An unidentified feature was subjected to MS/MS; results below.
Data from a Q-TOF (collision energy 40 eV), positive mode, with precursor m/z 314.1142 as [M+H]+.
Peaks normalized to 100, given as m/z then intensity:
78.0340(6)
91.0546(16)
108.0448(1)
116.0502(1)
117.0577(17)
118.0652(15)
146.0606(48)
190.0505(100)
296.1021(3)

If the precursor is [M+H]+, then M = 314.1142 - 1.0073 = 313.1069 Da.
Candidates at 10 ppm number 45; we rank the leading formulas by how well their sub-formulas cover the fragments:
C9H15N9O2S -0.1 ppm, 100%
C13H16FN3O5 -1.5 ppm, 100%
C16H15N3O4 +2.1 ppm, 100%
Coverage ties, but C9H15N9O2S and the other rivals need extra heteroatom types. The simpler C16H15N3O4 is right (+2.1 ppm; RDBE 11).
So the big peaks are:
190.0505 C10H8NO3+, loss of C6H8N2O
146.0606 C9H8NO+, loss of C7H8N2O3
118.0652 C8H8N+, loss of C8H8N2O4
117.0577 C8H7N+, loss of C8H9N2O4
78.0340 C5H4N+, loss of C11H12N2O4
Cleavage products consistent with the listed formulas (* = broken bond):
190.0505 *C(=O)c1ccc(N2CCOC2=O)cc1
78.0340 *c1cccnc1*
Spectrum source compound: COc1cccnc1NC(=O)c1ccc(N2CCOC2=O)cc1, C16H15N3O4.
